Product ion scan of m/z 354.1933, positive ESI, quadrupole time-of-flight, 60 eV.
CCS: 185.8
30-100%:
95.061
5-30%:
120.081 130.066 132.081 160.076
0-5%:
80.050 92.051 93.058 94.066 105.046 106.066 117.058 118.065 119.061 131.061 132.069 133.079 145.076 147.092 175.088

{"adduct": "[M+H]+", "formula": "C19H23N5O2", "groups": "amide, lactam, pyridine, pyrazole", "smiles": "Cn1cc(CNC(=O)C2CCC(=O)N(C3CC3)C2c2ccncc2)cn1", "name": "(2S,3S)-1-cyclopropyl-N-[(1-methyl-1H-pyrazol-4-yl)methyl]-6-oxo-2-(pyridin-4-yl)piperidine-3-carboxamide"}
